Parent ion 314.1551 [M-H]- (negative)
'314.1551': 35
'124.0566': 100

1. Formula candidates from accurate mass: C22H21NO (+0.2 ppm), C19H22FNO2 (-3.4 ppm), C11H24ClF2N5O (-4.3 ppm); 15 CHNOPSFCl formulas within 5 ppm
2. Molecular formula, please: C19H22FNO2
3. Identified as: N-(3-fluoro-2-methylphenyl)-4-(4-methoxy-2-methylphenyl)butanamide
4. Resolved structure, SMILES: COc1ccc(CCCC(=O)Nc2cccc(F)c2C)c(C)c1
5. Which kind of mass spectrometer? Orbitrap ID-X, MSn scans merged into one pseudo-MS2
6. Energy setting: NCE 20/40/45/60 merged
